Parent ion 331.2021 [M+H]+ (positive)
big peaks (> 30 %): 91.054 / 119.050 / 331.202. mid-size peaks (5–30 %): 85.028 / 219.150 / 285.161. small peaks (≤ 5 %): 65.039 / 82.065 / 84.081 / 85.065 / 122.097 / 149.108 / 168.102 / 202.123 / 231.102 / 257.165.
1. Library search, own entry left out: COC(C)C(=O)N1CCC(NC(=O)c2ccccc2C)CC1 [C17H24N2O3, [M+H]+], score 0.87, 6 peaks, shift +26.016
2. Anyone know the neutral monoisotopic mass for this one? 330.1943
3. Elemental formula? C19H26N2O3
4. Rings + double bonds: 8
5. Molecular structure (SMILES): CCOC1CC1C(=O)N1CCC(NC(=O)c2ccccc2C)CC1
6. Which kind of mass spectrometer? Bruker timsTOF Pro 2
7. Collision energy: stepped 20/40/60 eV
8. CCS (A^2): 182.3
